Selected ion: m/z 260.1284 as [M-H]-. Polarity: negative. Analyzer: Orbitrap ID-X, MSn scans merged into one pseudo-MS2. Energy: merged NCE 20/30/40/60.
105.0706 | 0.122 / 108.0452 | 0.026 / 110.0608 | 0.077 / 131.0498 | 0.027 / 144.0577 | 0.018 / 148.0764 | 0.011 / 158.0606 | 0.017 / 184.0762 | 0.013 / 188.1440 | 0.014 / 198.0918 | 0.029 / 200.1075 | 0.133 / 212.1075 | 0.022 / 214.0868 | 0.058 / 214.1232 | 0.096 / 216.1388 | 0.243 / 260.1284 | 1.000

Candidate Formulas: C9H20N5O2P (+0.8 ppm), C10H19F4NO2 (+1.9 ppm), C13H21F2NS (-2.3 ppm), C15H19NO3 (-3.1 ppm); 6 CHNOPSFCl formulas within 5 ppm
Formula: C15H19NO3
Precursor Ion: C15H18NO3-
Fragments: 216.1388 C14H18NO-, 214.1232 C14H16NO-, 214.0868 C13H12NO2-, 200.1075 C13H14NO-, 110.0608 C6H8NO-, 105.0706 C8H9-
Smiles: Cc1cccc(C(=O)N2CCCCC2C(=O)O)c1C
Name: 1-(2,3-DIMETHYLBENZOYL)PIPERIDINE-2-CARBOXYLIC ACID
